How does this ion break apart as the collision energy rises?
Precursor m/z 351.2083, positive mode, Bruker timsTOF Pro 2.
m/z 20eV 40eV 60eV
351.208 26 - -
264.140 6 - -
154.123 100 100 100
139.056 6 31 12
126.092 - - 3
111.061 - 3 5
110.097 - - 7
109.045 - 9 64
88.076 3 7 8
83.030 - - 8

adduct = [M+H]+
fragments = 154.123 C9H16NO+; 139.056 C8H8FO+; 109.045 C7H6F+
formula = C19H27FN2O3
smiles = COc1ccc(F)cc1CNC(=O)CC1(N2CCOCC2)CCCC1
